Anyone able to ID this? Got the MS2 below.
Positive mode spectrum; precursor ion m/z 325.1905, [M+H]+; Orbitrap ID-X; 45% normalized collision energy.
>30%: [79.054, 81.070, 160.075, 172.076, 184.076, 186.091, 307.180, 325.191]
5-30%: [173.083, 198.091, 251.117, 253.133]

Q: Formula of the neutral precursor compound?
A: C20H24N2O2
Q: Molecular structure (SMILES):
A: C=CC1CN2CCC1CC2C(O)c1ccnc2ccc(OC)cc12
